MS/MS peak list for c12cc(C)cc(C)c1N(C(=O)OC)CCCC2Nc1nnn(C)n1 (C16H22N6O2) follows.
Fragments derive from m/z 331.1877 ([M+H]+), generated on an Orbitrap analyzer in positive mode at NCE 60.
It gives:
m/z 145.089|10,146.097|8,157.089|39,158.097|15,172.112|100,182.097|8,185.084|8,200.107|15.
